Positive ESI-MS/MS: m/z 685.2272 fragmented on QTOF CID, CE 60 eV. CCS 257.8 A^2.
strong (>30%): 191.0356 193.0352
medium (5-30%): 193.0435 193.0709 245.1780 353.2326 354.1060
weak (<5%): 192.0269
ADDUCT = [2M+Na]+
FORMULA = C16H18ClN5O
SMILES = CCCCc1nnc(NCc2cnn(-c3ccc(Cl)cc3)c2)o1
